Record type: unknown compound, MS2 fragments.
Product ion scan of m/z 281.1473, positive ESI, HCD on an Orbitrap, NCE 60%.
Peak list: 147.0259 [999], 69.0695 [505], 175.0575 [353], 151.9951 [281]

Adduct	[M+Na]+
Neutral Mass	258.1580
Precursor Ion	C12H22N2NaO4+
Fragments	69.0695 C5H9+
Formula	C12H22N2O4
Rdbe	3
Groups	lactam, alcohol, carbamate
Smiles	CC(C)(C)OC(=O)NC(CO)CC1CCNC1=O
Name	tert-butyl ((2S)-1-hydroxy-3-(2-oxopyrrolidin-3-yl)propan-2-yl)carbamate
